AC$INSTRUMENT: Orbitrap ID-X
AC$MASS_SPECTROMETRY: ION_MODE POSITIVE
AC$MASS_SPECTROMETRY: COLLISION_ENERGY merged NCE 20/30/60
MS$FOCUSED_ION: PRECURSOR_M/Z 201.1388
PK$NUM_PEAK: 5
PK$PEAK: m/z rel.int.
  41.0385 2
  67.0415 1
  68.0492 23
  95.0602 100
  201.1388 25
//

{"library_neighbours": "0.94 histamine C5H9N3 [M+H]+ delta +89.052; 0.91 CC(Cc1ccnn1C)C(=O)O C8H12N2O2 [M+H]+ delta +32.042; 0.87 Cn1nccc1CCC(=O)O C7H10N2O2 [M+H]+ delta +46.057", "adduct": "[M+H]+", "candidate_formulas": "C13H16N2 (+0.9 ppm), C10H17FN2O (-4.8 ppm)", "formula": "C13H16N2", "fragments": "95.0602 C5H7N2+", "class": "Xylenes", "groups": "benzene ring; imidazole", "smiles": "Cc1cccc(C(C)c2cnc[nH]2)c1C"}
